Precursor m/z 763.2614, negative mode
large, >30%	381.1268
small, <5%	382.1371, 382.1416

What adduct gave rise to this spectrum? [2M-H]-
Formula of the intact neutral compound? C18H20F2N2O5
Write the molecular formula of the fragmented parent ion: C36H39F4N4O10-
Instrument: Bruker timsTOF Pro 2
Collision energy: 20 eV
CCS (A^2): 281.5
